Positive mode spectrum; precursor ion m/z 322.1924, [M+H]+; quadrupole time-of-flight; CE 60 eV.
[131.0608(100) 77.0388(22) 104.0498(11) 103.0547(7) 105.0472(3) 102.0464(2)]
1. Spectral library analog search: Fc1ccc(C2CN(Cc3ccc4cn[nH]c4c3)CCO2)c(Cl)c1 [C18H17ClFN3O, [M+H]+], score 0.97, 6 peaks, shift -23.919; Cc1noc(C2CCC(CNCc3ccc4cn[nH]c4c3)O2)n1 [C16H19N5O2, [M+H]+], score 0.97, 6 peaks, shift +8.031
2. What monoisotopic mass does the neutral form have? 321.1841
3. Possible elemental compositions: C12H25ClFN7 (+2.3 ppm), C20H23N3O (+3.1 ppm), C12H24F5N3O (+3.6 ppm), C14H25F2N3O3 (-4.0 ppm); 16 CHNOPSFCl formulas within 10 ppm
4. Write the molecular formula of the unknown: C20H23N3O
5. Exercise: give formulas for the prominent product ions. 131.0608 C8H7N2+, 103.0547 C8H7+, 77.0388 C6H5+
6. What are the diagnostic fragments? 77.0388 = phenyl
7. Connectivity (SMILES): c1ccc(C2(CNCc3cccc4cn[nH]c34)CCOCC2)cc1
